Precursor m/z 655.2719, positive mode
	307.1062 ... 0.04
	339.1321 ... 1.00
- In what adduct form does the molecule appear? [2M+Na]+
- Composition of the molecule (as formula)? C17H20N2O4
- Structural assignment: Cc1cccc(Oc2ccc(C(=O)NCC(OC)OC)nc2)c1
- Instrument: Bruker timsTOF Pro 2
- CE: 20/40/60 eV combined
- CCS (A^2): 269.6
